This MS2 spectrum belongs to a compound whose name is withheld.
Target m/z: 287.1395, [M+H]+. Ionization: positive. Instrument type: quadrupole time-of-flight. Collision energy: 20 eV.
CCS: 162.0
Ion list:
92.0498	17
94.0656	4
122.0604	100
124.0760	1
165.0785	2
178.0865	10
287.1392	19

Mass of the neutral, [M+H]+ basis: 287.1395 - 1.0073 = 286.1322 Da
My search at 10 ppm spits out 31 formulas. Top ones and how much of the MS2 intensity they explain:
C9H18N8OS -0.7 ppm, 100%
C16H18N2O3 +1.7 ppm, 100%
C13H19FN2O4 -2.3 ppm, 100%
Result: C16H18N2O3 (+1.7 ppm, RDBE 9). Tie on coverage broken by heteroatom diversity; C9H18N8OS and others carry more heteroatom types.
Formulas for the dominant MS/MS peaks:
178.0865 C10H12NO2+, loss of C6H7NO
122.0604 C7H8NO+, loss of C9H11NO2
94.0656 C6H8N+, loss of C10H11NO3
92.0498 C6H6N+, loss of C10H13NO3
Which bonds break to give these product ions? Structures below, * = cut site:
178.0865 *CN1CC(CO)Oc2ccccc21
122.0604 *Cc1cccnc1OC
94.0656 *Cc1cccnc1*
92.0498 *Cc1cccnc1*
All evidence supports C16H18N2O3 with the connectivity c12ccccc1OC(CO)CN2Cc1cccnc1OC.
